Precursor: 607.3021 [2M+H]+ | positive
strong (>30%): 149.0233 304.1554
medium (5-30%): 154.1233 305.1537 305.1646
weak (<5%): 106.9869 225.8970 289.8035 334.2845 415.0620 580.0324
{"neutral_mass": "303.1471", "formula": "C17H21NO4", "smiles": "O=C(O)c1ccc(C(=O)N2CCC(C3CCOCC3)C2)cc1", "instrument": "Bruker timsTOF Pro 2", "collision_energy": "60 eV", "ccs": "254.6"}
